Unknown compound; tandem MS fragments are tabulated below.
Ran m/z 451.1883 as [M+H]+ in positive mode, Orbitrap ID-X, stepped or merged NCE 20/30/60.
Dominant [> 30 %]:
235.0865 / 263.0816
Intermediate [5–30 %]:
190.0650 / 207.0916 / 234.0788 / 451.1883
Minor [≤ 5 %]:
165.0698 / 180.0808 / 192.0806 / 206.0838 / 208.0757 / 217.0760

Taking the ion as [M+H]+, the neutral mass is 451.1883 - 1.0073 = 450.1810 Da.
Entry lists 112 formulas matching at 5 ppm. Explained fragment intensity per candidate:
C17H24FN10O2P +1.1 ppm, 100%
C23H23FN6O3 -1.2 ppm, 100%
C26H22N6O2 +1.3 ppm, 100%
Equal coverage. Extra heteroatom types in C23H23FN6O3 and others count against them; C26H22N6O2 stands (+1.3 ppm, RDBE 19).
So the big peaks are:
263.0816 C16H11N2O2+, loss of C10H12N4
235.0865 C15H11N2O+, loss of C11H12N4O
217.0760 C15H9N2+, loss of C11H14N4O2
207.0916 C14H11N2+, loss of C12H12N4O2
206.0838 C14H10N2+, loss of C12H13N4O2
Confirmed: N#Cc1cccnc1N1CCN(C(=O)c2cccc(Cc3n[nH]c(=O)c4ccccc34)c2)CC1 (C26H22N6O2).
